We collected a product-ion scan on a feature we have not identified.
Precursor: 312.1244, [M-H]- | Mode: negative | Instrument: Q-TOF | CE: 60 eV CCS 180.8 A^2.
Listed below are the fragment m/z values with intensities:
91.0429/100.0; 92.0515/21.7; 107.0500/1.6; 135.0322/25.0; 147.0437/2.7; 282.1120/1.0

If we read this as [M-H]-, the neutral should be 312.1244 + 1.0073 = 313.1317 Da.
Of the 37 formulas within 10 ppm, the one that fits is C18H19NO4 (+0.9 ppm, RDBE 10).
Going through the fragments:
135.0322 C7H5NO2-, loss of C11H13O2
92.0515 C6H6N-, loss of C12H12O4
91.0429 C6H5N-, loss of C12H13O4
So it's CCOC(=O)c1ccc(N2C(=O)C3CC=C(C)CC3C2=O)cc1, which fits C18H19NO4.
